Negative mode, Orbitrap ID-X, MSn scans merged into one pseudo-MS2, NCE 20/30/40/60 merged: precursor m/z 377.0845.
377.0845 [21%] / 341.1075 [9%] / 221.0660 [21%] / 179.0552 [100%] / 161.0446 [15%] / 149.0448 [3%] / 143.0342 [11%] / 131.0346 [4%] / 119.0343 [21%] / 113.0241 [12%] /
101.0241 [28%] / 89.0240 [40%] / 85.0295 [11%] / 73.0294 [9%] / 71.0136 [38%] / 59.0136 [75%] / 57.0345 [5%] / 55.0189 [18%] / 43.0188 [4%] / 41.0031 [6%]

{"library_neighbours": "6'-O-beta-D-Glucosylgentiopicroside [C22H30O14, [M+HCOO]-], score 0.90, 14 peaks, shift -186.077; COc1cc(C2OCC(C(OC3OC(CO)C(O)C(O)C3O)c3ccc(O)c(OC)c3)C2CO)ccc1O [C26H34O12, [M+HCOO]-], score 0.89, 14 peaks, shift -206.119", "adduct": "[M+Cl]-", "formula": "C12H22O11", "diagnostic_ions": "113.0241 = hexuronic-acid or hexose ring fragment; 59.0136 = acetate or sugar cross-ring ion", "class": "Organic oxygen compounds > Organooxygen compounds", "groups": "alcohol; glycoside", "name": "6-O-alpha-D-glucopyranosyl-beta-D-fructofuranose", "smiles": "OCC1OC(OCC2OC(O)(CO)C(O)C2O)C(O)C(O)C1O"}
